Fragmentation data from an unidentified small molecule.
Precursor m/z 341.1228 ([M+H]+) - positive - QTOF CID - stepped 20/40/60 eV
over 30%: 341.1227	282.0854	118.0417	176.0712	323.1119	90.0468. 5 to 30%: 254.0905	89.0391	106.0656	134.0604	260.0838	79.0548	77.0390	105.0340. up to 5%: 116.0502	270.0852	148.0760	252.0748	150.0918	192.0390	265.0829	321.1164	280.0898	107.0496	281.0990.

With [M+H]+ as the ion type, we get M = 341.1228 - 1.0073 = 340.1155.
Formula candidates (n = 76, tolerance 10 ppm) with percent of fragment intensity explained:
C16H19F2N2O2P +0.9 ppm, 99%
C11H17N8O3P -1.8 ppm, 98%
C15H15F3N4O2 +2.4 ppm, 100%
C15H18F2N4OS -4.2 ppm, 99%
C13H20N6OS2 +4.5 ppm, 99%
Same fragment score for C15H15F3N4O2 and C13H20N6OS2; reported formula C15H15F3N4O2 (error +2.4 ppm, RDBE 9).
The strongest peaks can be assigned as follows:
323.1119 C15H14F3N4O+, loss of water (H2O)
282.0854 C13H11F3N3O+, loss of C2H5NO
254.0905 C12H11F3N3+, loss of C3H5NO2
176.0712 C10H10NO2+, loss of C5H6F3N3
134.0604 C8H8NO+, loss of C7H8F3N3O
106.0656 C7H8N+, loss of C8H8F3N3O2
89.0391 C7H5+, loss of C8H11F3N4O2
Possible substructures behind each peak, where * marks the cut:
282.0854 *Cc1ccc(C(=O)Nc2cc(C(F)(F)F)n(C)n2)cc1
176.0712 *C(=O)c1ccc(CNC(C)=O)cc1
106.0656 *NCc1ccc(*)cc1
89.0391 *Cc1ccc(*)cc1
The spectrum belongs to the C15H15F3N4O2 compound n1c(NC(=O)c2ccc(CNC(C)=O)cc2)cc(C(F)(F)F)n1C.
